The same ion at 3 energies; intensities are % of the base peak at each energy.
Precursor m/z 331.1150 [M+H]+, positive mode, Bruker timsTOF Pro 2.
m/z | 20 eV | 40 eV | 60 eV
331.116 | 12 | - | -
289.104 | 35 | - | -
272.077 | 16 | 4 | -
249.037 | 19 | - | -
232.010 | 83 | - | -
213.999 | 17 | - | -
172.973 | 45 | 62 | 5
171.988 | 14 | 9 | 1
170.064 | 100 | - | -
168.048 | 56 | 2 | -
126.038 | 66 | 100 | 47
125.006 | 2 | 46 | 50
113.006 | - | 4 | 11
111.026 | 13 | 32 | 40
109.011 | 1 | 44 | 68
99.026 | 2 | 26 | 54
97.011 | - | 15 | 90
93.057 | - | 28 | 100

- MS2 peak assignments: 289.104 C12H21N2O2S2+, 272.077 C12H18NO2S2+, 249.037 C8H13N2O3S2+, 232.010 C8H10NO3S2+, 213.999 C8H8NO2S2+, 172.973 C6H5O2S2+, 171.988 C6H6NOS2+, 170.064 C8H12NOS+
- Which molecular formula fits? C14H22N2O3S2
- Structure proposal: CC(=O)NCCc1ccc(S(=O)(=O)NCC2CCCC2)s1
